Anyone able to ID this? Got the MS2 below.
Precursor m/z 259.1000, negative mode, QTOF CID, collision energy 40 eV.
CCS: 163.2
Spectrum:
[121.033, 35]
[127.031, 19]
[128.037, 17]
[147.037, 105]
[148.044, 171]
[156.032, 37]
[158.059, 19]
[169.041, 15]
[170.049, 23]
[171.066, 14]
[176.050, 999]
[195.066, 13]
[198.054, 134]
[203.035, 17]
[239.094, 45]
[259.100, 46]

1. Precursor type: [M-H]-
2. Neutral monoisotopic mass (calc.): 260.1073
3. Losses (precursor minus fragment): FH (hydrogen fluoride) to 239.094
4. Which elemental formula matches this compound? C13H13FN4O
5. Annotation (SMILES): O=C(CC1CC1)Nc1ccc(-c2nc[nH]n2)cc1F
